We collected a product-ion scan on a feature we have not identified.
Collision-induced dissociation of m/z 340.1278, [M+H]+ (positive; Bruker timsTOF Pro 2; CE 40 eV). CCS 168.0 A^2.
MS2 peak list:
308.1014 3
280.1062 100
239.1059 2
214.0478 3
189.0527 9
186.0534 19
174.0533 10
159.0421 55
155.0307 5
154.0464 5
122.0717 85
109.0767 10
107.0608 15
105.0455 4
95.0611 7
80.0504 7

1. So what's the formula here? C16H16F3N3O2
2. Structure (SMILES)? COC(C(=O)N1CCc2cn[nH]c2C1)c1ccccc1C(F)(F)F
